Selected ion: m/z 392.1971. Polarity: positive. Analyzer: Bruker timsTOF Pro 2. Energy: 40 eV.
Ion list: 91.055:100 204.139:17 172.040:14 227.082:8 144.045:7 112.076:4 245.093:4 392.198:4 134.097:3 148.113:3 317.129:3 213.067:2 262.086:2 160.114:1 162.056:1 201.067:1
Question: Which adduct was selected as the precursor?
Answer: [M+H]+
Question: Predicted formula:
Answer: C23H25N3O3
Question: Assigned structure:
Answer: C1COC(CNC(=O)c2cc3ccccc3c(=O)[nH]2)CN(Cc2ccccc2)C1
Question: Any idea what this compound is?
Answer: N-[(4-benzyl-1,4-oxazepan-2-yl)methyl]-1-oxo-1,2-dihydroisoquinoline-3-carboxamide
